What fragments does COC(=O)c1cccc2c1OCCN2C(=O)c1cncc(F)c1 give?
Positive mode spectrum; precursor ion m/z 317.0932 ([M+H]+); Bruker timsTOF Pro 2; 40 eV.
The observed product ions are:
major, above 30% of base peak: 96.025	124.020
moderate, 5-30%: 285.067
minor, below 5%: 76.019	126.035	133.053	257.073
